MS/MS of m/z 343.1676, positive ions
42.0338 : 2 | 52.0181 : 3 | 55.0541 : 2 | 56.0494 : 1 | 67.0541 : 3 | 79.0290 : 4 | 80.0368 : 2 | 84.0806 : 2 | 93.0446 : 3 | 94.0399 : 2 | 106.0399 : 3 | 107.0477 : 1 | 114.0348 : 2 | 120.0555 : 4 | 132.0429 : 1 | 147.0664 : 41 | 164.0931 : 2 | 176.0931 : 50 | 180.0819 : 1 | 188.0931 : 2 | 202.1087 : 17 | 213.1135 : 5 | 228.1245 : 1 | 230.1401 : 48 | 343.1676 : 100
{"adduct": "[M+H]+", "candidate_formulas": "C17H19FN6O (-0.3 ppm), C14H28FO6P (-1.3 ppm), C9H23FN8O3S (+1.6 ppm); 31 CHNOPSFCl formulas within 5 ppm", "formula": "C17H19FN6O", "rdbe": "11", "smiles": "Cc1nc(N2CCC(COc3ccc(F)cn3)C2)c2cnn(C)c2n1", "instrument": "Orbitrap ID-X, MSn scans merged into one pseudo-MS2", "collision_energy": "merged NCE 20/40/45/60"}
